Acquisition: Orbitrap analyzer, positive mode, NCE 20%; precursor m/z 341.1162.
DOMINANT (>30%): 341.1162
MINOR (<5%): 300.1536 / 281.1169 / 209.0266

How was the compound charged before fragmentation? [M+H]+. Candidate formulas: C18H16F4O2 (+0.8 ppm), C15H20N2O5S (-1.1 ppm), C14H23F2O3PS (+4.6 ppm); 40 CHNOPSFCl formulas within 5 ppm. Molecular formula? C15H20N2O5S. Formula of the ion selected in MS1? C15H21N2O5S+. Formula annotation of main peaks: 209.0266 C10H9O3S+. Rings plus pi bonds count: 7. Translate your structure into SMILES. O=C(O)c1ccc(C(C)C)c(S(=O)(=O)N2CCNC(=O)CC2)c1.
